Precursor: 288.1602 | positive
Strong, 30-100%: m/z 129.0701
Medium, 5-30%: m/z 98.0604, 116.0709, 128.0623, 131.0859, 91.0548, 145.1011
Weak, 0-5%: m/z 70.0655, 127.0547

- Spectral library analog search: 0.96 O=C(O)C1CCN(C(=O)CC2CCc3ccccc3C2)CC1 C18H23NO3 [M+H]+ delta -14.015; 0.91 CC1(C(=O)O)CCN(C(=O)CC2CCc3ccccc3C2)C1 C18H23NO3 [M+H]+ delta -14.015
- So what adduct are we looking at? [M+H]+
- Monoisotopic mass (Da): 287.1521
- What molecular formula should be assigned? C17H21NO3
- Give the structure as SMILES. O=C(O)C1CCN(C(=O)CC2CCc3ccccc3C2)C1
- Instrument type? Bruker timsTOF Pro 2
- Which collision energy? 40 eV
- CCS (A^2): 166.9
